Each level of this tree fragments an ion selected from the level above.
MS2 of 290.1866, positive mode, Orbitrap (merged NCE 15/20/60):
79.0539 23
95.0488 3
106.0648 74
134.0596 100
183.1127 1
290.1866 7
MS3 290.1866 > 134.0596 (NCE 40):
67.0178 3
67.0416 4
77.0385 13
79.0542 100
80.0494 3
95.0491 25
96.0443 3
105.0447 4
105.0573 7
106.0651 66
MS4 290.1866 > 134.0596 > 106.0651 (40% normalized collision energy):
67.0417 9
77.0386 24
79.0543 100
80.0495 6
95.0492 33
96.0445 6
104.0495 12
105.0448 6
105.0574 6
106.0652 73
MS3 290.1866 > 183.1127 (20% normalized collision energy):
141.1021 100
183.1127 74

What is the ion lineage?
C16H24N3O2+ -(C8H16N2O)-> C8H8NO+ -(CO)-> C7H8N+
C16H24N3O2+ -(C7H9N)-> C9H15N2O2+
1. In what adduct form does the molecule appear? [M+H]+
2. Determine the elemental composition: C16H23N3O2
3. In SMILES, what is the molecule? CC(=O)N1CCC(CNC(=O)c2cc[nH]c2C2CC2)CC1
